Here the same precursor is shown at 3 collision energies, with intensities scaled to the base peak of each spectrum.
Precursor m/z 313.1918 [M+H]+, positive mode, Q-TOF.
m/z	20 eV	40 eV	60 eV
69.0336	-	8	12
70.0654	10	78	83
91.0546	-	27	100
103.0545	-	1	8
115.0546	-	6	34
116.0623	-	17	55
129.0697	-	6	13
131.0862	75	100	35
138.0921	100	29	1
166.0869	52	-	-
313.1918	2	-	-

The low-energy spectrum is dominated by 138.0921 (C8H12NO+), the high-energy spectrum by 91.0546 (C7H7+).
1. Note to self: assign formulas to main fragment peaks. 166.0869 C9H12NO2+; 138.0921 C8H12NO+; 131.0862 C10H11+; 129.0697 C10H9+; 116.0623 C9H8+; 115.0546 C9H7+; 91.0546 C7H7+; 70.0654 C4H8N+
2. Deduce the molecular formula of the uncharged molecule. C19H24N2O2
3. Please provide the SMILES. C1CCC(C(=O)NCc2ccc(C3CC3)cc2)N1C(=O)C1CC1
4. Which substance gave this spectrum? (2S)-1-cyclopropanecarbonyl-N-[(4-cyclopropylphenyl)methyl]pyrrolidine-2-carboxamide
